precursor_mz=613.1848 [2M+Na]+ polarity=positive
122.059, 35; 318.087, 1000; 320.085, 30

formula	C15H18ClNO3
fragments	318.087 C15H18ClNNaO3+; 122.059 C5H9NNaO+
smiles	CCN(CCC(=O)O)C(=O)C1CC1c1ccccc1Cl
instrument	Bruker timsTOF Pro 2
collision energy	40 eV
ccs	234.0
